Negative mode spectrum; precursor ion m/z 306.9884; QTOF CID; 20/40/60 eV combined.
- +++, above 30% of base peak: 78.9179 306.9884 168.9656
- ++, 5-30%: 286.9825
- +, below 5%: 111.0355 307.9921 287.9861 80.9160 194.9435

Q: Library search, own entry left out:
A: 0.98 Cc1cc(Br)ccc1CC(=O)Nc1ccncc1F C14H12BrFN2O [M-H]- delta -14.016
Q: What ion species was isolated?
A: [M-H]-
Q: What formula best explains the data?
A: C13H10BrFN2O
Q: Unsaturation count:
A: 9
Q: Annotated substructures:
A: amide, benzene ring, pyridine, aryl fluoride, aryl bromide
Q: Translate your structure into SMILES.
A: O=C(Cc1cccc(Br)c1)Nc1ccncc1F
